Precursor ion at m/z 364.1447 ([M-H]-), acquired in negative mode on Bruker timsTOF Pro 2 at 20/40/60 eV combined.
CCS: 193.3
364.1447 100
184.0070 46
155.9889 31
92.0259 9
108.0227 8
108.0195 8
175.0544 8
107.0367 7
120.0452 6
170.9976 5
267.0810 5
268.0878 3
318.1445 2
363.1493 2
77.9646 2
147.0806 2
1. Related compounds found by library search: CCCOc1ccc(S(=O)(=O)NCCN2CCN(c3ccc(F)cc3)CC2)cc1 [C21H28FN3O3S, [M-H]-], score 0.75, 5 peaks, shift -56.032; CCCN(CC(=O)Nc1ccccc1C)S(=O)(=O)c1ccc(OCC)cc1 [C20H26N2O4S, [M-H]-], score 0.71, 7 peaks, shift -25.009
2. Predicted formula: C16H23N5O3S
3. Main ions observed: 267.0810 C12H15N2O3S-, 184.0070 C7H6NO3S-, 175.0544 C6H11N2O2S-, 92.0259 C4H2N3-
4. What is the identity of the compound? 4-[(1-methyl-1H-1,2,4-triazol-5-yl)methoxy]-N-[(piperidin-3-yl)methyl]benzene-1-sulfonamide
5. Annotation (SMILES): Cn1ncnc1COc1ccc(S(=O)(=O)NCC2CCCNC2)cc1
